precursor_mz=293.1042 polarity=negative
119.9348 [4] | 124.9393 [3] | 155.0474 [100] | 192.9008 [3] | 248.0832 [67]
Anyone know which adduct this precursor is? [M-H]-. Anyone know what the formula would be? C16H14N4O2. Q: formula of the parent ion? C16H13N4O2-. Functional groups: benzene ring; indole. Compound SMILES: Cc1noc(C)c1Cc1nc(-c2ccc3cc[nH]c3c2)no1. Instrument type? Bruker timsTOF Pro 2. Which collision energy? 40 eV. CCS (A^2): 190.3.
